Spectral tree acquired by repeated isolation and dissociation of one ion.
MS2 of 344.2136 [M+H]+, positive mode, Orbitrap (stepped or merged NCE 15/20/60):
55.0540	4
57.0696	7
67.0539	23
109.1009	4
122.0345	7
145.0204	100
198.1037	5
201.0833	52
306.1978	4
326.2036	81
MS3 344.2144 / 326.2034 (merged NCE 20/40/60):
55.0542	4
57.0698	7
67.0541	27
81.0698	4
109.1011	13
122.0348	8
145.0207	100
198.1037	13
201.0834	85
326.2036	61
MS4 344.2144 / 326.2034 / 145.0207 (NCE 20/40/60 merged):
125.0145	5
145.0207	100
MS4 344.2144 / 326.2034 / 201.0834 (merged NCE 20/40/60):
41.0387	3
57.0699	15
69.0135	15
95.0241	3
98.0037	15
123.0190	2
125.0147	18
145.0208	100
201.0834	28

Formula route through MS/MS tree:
C17H28F2N3O2+, minus H2O gives C17H26F2N3O+, minus C12H23N gives C5H3F2N2O+
C17H28F2N3O2+, minus H2O gives C17H26F2N3O+, minus C8H15N gives C9H11F2N2O+
1. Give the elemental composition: C17H27F2N3O2
2. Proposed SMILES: C1(O)(CNC(=O)c2cnn(CC(C)C)c2C(F)F)CCCCCC1
